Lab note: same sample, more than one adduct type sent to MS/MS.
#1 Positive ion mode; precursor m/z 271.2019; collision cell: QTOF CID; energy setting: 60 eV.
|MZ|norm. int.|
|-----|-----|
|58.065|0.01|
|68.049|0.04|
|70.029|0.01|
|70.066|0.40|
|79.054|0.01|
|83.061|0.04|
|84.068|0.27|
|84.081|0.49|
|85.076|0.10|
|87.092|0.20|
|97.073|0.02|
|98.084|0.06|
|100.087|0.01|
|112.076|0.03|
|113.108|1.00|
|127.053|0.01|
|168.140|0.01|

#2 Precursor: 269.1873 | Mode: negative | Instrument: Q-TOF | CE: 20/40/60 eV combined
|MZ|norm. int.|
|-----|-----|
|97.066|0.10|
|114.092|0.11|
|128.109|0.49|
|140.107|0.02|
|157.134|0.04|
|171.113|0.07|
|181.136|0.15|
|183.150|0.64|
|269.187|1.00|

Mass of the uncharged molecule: 270.1946 from 271.2019 as [M+H]+, 270.1946 from 269.1873 as [M-H]-.
Formula	C14H26N2O3
Fragments	from the [M+H]+ precursor, 113.108 C6H13N2+; 87.092 C4H11N2+; 84.081 C5H10N+; 84.068 C4H8N2+; 70.066 C4H8N+
Smiles	C(=O)(CC(C)CC)N1CCN(C(C)CC(=O)O)CC1
